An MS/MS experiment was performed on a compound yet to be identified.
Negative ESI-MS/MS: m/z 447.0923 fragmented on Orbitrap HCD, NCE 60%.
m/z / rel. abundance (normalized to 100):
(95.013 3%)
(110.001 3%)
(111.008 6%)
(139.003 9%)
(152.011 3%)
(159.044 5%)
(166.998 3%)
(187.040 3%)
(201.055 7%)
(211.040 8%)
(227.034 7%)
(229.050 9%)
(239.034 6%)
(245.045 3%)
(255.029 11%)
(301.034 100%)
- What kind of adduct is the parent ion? [M-H]-
- Neutral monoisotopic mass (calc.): 448.1006
- Parent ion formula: C21H19O11-
- Major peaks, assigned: 301.034 C15H9O7-; 255.029 C14H7O5-; 239.034 C14H7O4-; 111.008 C5H3O3-; 95.013 C5H3O2-
- Calculated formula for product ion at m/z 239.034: C14H7O4-
- Characteristic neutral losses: C6H10O4 (an anhydro-deoxyhexose) to 301.034
- Which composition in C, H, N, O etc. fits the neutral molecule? C21H20O11
- Unsaturation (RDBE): 12
- Compound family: Flavonoids / Flavonoid glycosides
- Pathway/superclass/class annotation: Shikimates and Phenylpropanoids; Flavonoids
- What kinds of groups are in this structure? phenol; alcohol; glycoside; benzene ring
- Compound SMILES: CC1OC(Oc2cc(O)c3c(=O)c(O)c(-c4ccc(O)cc4)oc3c2O)C(O)C(O)C1O
- Putative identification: Rhodionin
- Which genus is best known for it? Rhodiola
